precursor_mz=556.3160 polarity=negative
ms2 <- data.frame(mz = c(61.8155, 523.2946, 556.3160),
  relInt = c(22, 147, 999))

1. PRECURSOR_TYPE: [M-H]-
2. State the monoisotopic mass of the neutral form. 557.3254
3. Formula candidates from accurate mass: C28H54Cl2FNO2S (-0.6 ppm), C21H48ClN9O4S (-1.0 ppm), C20H45FN9O6P (+3.3 ppm), C26H44F5N3O4 (-3.4 ppm), C34H43N3O4 (-3.7 ppm); 89 CHNOPSFCl formulas within 5 ppm
4. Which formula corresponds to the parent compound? C34H43N3O4
5. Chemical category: Amino acids, peptides, and analogues
6. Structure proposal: Cc1cc(CCCC(CC(=O)NO)C(=O)NC(C(=O)NC(C)c2ccccc2)C(C)(C)C)ccc1-c1ccccc1
7. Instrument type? Orbitrap ID-X
8. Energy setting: 20% (normalized)
